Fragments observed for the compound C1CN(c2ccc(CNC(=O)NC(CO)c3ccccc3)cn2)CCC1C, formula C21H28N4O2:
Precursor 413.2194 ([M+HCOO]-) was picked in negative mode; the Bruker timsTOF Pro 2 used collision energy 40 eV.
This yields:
ABUNDANT [30-100%]: m/z 104.0502 [C7H6N-], 118.0677 [C8H8N-], 337.2021 [C20H25N4O-]
LESS ABUNDANT [5-30%]: m/z 77.0388 [C6H5-], 132.0474 [C8H6NO-], 175.1237 [C11H15N2-], 230.1275
LOW ABUNDANCE [0-5%]: m/z 338.2126
CCS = 213.6
